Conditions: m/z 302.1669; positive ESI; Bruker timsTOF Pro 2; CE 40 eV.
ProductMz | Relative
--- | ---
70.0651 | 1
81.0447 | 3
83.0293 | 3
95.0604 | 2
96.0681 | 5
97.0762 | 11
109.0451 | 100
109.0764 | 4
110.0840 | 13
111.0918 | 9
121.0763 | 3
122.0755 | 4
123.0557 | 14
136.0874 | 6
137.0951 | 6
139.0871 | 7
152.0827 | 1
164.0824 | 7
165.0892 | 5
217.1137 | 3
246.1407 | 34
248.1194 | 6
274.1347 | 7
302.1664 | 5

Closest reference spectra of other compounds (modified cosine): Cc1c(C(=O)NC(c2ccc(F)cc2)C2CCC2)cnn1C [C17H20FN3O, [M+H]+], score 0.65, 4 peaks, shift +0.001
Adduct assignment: [M+H]+
Formulas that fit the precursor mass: C9H22ClF2N7 (+1.0 ppm), C17H20FN3O (+1.9 ppm), C9H19N9O3 (-4.9 ppm); 21 CHNOPSFCl formulas within 10 ppm
Based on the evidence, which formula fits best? C17H20FN3O
Any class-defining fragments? 109.0451 = fluorobenzyl
Structure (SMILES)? Cc1cc(C(=O)N(Cc2ccccc2F)C2CCC2)n(C)n1
